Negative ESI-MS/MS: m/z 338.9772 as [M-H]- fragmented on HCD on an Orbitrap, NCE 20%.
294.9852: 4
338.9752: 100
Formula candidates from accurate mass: C22H6Cl2 (-0.5 ppm), C14H10Cl2N2O2S (+1.4 ppm), C13H4N6O2S2 (+2.2 ppm), C10H2F6N4OS (-2.6 ppm), C10H8ClF6O2P (-2.9 ppm); 62 CHNOPSFCl formulas within 5 ppm. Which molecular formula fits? C14H10Cl2N2O2S. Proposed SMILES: Cc1sc2[nH]c(=O)n(-c3ccc(Cl)c(Cl)c3)c(=O)c2c1C.
